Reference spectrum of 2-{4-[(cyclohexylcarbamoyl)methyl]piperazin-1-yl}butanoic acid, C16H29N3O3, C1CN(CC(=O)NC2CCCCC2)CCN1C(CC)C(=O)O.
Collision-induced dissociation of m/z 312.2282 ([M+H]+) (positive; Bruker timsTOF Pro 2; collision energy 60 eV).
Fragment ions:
>30%:
98.0844
5-30%:
82.0657	83.0613	97.0765	124.0999	139.1237
<5%:
84.0813	114.0918
Ion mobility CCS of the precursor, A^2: 183.5
